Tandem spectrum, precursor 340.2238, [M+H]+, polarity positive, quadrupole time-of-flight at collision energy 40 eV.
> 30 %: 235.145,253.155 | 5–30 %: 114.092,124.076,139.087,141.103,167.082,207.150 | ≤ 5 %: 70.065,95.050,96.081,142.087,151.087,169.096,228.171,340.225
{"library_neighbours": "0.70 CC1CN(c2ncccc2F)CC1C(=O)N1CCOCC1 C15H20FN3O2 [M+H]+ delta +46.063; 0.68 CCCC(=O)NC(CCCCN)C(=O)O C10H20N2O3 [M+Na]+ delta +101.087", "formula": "C17H29N3O4", "fragments": "253.155 C13H21N2O3+; 235.145 C13H19N2O2+; 167.082 C8H11N2O2+", "name": "1-hydroxy-N-{1-[2-(morpholin-4-yl)ethyl]-2-oxopiperidin-3-yl}cyclopentane-1-carboxamide", "smiles": "O=C1C(NC(=O)C2(O)CCCC2)CCCN1CCN1CCOCC1"}
